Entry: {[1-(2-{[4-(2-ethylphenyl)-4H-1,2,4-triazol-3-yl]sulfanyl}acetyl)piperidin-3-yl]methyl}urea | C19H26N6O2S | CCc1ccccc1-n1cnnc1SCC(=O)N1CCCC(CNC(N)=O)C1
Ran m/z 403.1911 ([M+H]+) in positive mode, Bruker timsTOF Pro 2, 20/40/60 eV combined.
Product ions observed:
ProductMz | RA
115.123 | 30
130.065 | 60
142.066 | 31
158.129 | 60
164.053 | 68
170.072 | 23
174.103 | 22
175.046 | 23
189.037 | 22
190.047 | 94
218.075 | 192
246.070 | 999
248.068 | 71
360.184 | 62
386.164 | 150
403.191 | 210
Collision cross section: 191.4
